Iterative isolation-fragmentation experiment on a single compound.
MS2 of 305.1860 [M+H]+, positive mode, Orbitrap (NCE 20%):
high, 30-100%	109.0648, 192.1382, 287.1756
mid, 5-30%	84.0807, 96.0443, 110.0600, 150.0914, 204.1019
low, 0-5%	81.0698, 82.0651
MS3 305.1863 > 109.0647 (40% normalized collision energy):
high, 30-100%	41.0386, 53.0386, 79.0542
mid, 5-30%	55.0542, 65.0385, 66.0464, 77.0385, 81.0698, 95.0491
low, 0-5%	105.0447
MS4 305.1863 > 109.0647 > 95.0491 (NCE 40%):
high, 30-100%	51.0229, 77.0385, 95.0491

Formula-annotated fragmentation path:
C17H25N2O3+ -(C10H16N2O2)-> C7H9O+ -(CH2)-> C6H7O+
Q: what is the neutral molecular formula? C17H24N2O3. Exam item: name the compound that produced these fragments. 3-cyclopropyl-3-hydroxy-1-[4-(pyridin-2-yloxy)piperidin-1-yl]butan-1-one. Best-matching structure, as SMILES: CC(O)(CC(=O)N1CCC(Oc2ccccn2)CC1)C1CC1.
